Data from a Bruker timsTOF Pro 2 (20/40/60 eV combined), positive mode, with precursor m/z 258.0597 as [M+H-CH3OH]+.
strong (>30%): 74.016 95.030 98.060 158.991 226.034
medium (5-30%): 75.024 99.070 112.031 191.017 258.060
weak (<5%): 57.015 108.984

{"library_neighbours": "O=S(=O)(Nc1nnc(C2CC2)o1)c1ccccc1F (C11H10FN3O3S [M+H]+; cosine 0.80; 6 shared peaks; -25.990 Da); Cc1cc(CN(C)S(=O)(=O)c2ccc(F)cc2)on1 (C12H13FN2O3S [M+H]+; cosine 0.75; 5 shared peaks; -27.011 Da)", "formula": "C12H16FNO4S", "fragments": "158.991 C6H4FO2S+; 98.060 C5H8NO+; 95.030 C6H4F+", "smiles": "C1(OC)CN(S(=O)(=O)c2ccccc2F)CC1OC"}
